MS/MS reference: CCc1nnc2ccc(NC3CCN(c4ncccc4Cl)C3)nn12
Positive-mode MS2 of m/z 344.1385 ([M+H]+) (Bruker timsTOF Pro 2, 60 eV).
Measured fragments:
large [30-100%]	111.9957, 141.0222, 153.0226, 164.0943, 166.0301, 181.0534
medium [5-30%]	117.0586, 129.0221, 139.0066, 149.0830, 165.0220, 179.0380
Collision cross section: 182.7
